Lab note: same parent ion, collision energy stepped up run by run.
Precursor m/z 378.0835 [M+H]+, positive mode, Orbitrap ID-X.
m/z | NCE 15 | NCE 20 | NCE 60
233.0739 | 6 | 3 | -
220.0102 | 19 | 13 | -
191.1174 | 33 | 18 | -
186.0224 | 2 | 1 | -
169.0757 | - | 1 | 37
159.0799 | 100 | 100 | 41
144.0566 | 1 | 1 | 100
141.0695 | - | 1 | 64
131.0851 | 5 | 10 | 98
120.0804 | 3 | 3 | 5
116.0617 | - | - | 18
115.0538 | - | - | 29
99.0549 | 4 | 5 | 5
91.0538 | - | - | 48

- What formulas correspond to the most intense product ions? 220.0102 C7H8ClFN3S+, 191.1174 C11H15N2O+, 169.0757 C11H9N2+, 159.0799 C11H11O+, 141.0695 C11H9+, 131.0851 C10H11+, 115.0538 C9H7+, 91.0538 C7H7+
- MolecularFormula: C18H17ClFN3OS
- Based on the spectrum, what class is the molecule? Benzenoids > Benzene and substituted derivatives > Halobenzenes
- Can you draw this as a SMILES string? Cc1ccc(C2CC2C(=O)NNC(=S)Nc2ccc(F)c(Cl)c2)cc1
